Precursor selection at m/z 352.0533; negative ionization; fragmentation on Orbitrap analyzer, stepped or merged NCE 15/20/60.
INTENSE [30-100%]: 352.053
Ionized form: [M+Cl]-
Formula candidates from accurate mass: C10H18F3N3OS2 (-1.4 ppm), C14H20ClNO3S (-4.2 ppm), C12H13F2N3O5 (+5.0 ppm); 31 CHNOPSFCl formulas within 5 ppm
Determine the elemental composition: C14H20ClNO3S
